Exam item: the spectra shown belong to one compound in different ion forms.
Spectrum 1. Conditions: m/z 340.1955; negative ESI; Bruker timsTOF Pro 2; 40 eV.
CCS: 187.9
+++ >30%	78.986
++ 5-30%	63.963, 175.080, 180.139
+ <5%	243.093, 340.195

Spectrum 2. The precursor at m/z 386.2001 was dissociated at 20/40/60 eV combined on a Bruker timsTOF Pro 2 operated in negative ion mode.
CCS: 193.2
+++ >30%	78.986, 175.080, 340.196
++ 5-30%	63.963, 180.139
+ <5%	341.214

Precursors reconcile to 341.2028 from 340.1955 as [M-H]-; 341.2019 from 386.2001 as [M+HCOO]-.
FORMULA	C18H31NO3S
FRAGMENTS	from the [M-H]- precursor, 180.139 C11H18NO-; 175.080 C8H15O2S-; 78.986 CH3O2S-; 63.963 O2S-
SMILES	CC(NC(=O)CS(=O)(=O)CC1CCCCC1)C1CC2CCC1C2
NAME	N-(1-{bicyclo[2.2.1]heptan-2-yl}ethyl)-2-cyclohexylmethanesulfonylacetamide
